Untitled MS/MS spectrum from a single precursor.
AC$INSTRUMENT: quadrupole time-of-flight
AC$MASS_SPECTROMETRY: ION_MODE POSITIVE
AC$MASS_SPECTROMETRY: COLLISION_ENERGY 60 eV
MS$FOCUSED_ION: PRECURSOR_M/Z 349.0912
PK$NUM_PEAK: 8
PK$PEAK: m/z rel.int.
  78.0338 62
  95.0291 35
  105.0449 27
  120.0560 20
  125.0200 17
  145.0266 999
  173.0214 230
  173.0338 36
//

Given [M+H]+, one obtains M = 349.0912 - 1.0073 = 348.0839 Da.
Mass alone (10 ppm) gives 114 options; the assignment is C16H11F3N4O2, error +1.5 ppm, RDBE 12.
Product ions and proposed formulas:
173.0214 C8H4F3O+, loss of C8H8N4O
145.0266 C7H4F3+, loss of C9H8N4O2
78.0338 C5H4N+, loss of C11H8F3N3O2
Cleaved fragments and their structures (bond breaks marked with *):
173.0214 *C(=O)c1ccc(C(F)(F)F)cc1
145.0266 *c1ccc(C(F)(F)F)cc1
78.0338 *c1ccccn1
All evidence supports C16H11F3N4O2 with the connectivity O=C(NCc1nc(-c2ccccn2)no1)c1ccc(C(F)(F)F)cc1.
